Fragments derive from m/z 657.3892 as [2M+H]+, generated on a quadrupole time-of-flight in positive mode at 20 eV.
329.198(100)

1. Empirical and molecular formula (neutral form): C18H24N4O2
2. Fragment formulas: 329.198 C18H25N4O2+
3. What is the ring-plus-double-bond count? 9
